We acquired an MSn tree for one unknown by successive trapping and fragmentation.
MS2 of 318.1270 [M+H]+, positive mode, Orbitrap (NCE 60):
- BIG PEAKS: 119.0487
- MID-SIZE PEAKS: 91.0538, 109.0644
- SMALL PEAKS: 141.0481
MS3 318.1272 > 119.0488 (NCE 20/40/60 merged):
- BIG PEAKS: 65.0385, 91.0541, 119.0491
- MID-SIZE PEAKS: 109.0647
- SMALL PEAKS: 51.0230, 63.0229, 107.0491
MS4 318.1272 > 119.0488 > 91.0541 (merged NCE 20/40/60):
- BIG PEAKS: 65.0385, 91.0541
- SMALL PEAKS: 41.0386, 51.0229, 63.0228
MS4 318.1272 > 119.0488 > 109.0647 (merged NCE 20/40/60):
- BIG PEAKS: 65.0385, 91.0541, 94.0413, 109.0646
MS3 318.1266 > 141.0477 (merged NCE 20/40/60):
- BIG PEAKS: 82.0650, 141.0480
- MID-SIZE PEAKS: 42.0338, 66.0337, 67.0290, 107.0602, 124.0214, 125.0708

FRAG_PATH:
C16H20N3O2S+ -(C8H13N3OS)-> C8H7O+ -(CO)-> C7H7+
C16H20N3O2S+ -(C10H11NO2)-> C6H9N2S+
Top-ranked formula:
C16H19N3O2S
Report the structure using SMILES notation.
C1COCCN1Cc1cnc(NC(=O)c2cccc(C)c2)s1
